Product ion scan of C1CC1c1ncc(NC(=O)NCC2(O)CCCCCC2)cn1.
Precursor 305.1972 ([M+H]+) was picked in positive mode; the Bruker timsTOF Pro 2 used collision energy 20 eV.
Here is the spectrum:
strong (>30%): 126.128 [C8H16N+] 162.067 [C8H8N3O+] 305.198 [C16H25N4O2+]
medium (5-30%): 144.139 [C8H18NO+] 179.093 [C8H11N4O+] 220.145 287.187 [C16H23N4O+]
weak (<5%): 112.051 136.087 [C7H10N3+] 238.155
